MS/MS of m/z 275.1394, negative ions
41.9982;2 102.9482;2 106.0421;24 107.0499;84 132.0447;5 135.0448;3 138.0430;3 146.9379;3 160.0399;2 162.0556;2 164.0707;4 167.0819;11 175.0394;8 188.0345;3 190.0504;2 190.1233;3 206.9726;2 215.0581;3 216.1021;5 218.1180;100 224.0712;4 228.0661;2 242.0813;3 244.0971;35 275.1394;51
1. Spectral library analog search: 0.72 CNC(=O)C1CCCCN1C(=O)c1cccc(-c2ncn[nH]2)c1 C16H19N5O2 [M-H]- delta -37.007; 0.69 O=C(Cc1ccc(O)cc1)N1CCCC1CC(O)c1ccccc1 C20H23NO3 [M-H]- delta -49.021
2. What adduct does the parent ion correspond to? [M-H]-
3. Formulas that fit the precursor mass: C13H22F2N2S (-1.8 ppm), C10H20F4N2O2 (+2.1 ppm), C15H20N2O3 (-2.6 ppm), C8H17FN8O2 (+3.0 ppm), C15H23ClF2 (+3.8 ppm); 7 CHNOPSFCl formulas within 5 ppm
4. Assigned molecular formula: C15H20N2O3
5. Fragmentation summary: 244.0971 C14H14NO3-, 218.1180 C13H16NO2-, 107.0499 C7H7O-
6. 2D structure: C(=O)(c1ccc(C)c(O)c1)N1CCCCC1C(=O)NC
7. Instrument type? Orbitrap ID-X, MSn scans merged into one pseudo-MS2
8. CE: NCE 20/30/40/45/60 merged
